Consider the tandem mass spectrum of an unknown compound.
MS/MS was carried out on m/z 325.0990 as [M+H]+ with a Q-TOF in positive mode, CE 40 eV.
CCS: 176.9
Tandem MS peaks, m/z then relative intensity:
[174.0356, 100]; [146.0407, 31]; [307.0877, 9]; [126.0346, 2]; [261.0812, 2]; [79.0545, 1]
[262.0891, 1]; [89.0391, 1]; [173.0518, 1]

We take [M+H]+, so the intact neutral weighs 325.0990 - 1.0073 = 324.0917 Da.
Mass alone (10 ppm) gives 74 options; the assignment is C18H13FN2O3, error +2.2 ppm, RDBE 13.
Fragment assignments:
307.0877 C18H12FN2O2+, loss of water (H2O)
174.0356 C10H5FNO+, loss of C8H9NO2
146.0407 C9H5FN+, loss of C9H9NO3
Compound: O=C(O)Cc1cccc(NC(=O)c2cc(F)cc3cccnc23)c1; Formula: C18H13FN2O3
